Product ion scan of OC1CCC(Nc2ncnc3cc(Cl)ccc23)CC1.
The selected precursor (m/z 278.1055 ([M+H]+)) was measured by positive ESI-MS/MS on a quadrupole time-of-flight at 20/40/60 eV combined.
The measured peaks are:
278.106 100 C14H17ClN3O+
180.033 93 C8H7ClN3+
163.007 32 C8H4ClN2+
135.996 8
164.004 6
100.019 3
81.071 3 C6H9+
CCS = 166.1
